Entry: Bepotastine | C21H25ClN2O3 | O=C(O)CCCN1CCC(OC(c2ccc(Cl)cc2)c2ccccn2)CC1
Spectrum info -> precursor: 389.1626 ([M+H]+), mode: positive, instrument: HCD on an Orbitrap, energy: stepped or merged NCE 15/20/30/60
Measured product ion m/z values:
43.0179 / 0.023 [C2H3O+]
84.0807 / 0.040 [C5H10N+]
87.0440 / 0.107 [C4H7O2+]
124.1121 / 0.049 [C8H14N+]
167.0730 / 1.000 [C12H9N+]
170.1175 / 0.202 [C9H16NO2+]
186.1125 / 0.029 [C9H16NO3+]
202.0418 / 0.760 [C12H9ClN+]
389.1622 / 0.373 [C21H26ClN2O3+]
